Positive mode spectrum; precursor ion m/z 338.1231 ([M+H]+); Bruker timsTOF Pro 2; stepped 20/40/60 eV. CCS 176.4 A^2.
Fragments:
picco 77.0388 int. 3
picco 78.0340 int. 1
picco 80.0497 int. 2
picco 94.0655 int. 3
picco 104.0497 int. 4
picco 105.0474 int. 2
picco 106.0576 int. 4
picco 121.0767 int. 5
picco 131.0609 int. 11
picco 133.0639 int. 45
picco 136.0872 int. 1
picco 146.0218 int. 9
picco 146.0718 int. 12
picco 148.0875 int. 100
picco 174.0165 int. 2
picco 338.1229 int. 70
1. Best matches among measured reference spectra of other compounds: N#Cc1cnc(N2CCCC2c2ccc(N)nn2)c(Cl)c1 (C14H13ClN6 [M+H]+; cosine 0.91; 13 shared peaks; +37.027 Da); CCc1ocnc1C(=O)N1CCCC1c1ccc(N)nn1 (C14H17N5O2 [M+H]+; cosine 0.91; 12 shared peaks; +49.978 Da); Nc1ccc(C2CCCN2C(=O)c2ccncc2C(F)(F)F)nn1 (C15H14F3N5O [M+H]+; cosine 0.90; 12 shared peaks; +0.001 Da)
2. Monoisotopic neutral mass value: 337.1150
3. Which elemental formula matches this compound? C15H14F3N5O
4. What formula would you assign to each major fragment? 146.0718 C8H8N3+, 146.0218 C6H3F3N+, 131.0609 C8H7N2+, 104.0497 C7H6N+
5. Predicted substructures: amide, pyridine, pyrrolidine, trifluoromethyl
6. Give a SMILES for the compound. Nc1ccc(C2CCCN2C(=O)c2ccc(C(F)(F)F)cn2)nn1
